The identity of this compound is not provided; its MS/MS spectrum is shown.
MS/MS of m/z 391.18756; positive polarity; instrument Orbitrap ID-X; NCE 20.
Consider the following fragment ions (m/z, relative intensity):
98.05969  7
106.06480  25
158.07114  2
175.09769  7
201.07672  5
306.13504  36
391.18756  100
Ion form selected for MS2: [M+H]+
Deduce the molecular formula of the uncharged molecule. C21H22N6O2
Elucidated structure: n1cc(CNC(=O)Nc2ccc(CN3CCCC3=O)cc2)ccc1-n1ccnc1
